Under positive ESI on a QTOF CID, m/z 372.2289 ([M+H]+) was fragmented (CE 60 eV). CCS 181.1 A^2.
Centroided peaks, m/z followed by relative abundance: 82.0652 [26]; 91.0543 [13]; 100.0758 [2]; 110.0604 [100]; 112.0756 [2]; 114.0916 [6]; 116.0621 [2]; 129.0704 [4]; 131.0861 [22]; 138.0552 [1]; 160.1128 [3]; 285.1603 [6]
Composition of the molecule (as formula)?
C21H29N3O3
Deduced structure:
O=C1CC(C(=O)N2CCCC2c2ccccc2)CN1CCN1CCOCC1
